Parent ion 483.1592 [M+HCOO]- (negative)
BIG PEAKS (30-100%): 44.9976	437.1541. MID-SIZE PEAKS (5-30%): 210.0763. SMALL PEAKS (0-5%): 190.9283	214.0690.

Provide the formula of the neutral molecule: C24H26N2O4S
Formula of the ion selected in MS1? C25H27N2O6S-
Assign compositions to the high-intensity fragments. 437.1541 C24H25N2O4S-, 210.0763 C10H12NO4-
Annotated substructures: amide; methoxy; aniline nitrogen; benzene ring; thiophene
Which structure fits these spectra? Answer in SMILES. COc1cc(C(=O)NCC(c2cccs2)N2CCc3ccccc32)cc(OC)c1OC
Instrument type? Orbitrap ID-X
Collision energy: 20% (normalized)
